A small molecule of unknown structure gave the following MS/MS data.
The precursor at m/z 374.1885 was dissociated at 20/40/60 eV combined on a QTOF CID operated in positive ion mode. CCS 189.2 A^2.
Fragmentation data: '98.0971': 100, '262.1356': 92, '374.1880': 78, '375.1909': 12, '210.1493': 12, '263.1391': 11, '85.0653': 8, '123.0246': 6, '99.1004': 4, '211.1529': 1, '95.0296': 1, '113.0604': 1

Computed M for [M+H]+: 374.1885 - 1.0073 = 373.1812
Formula: C20H24FN3O3, +2.8 ppm, RDBE 10 (one of 69 candidates at 10 ppm).
Assign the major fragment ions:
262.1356 C14H17FN3O+, loss of C6H8O2
210.1493 C12H20NO2+, loss of C8H5FN2O
98.0971 C6H12N+, loss of C14H13FN2O3
85.0653 C5H9O+, loss of C15H16FN3O2
Candidate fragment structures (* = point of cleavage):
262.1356 *N1CCCCCC1c1noc(-c2ccc(F)cc2)n1
210.1493 *C1CCCCCN1C(=O)C1CCOCC1
98.0971 *C1CCCCCN1*
85.0653 *C1CCOCC1
The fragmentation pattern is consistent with c1cc(F)ccc1-c1nc(C2CCCCCN2C(=O)C2CCOCC2)no1, formula C20H24FN3O3.
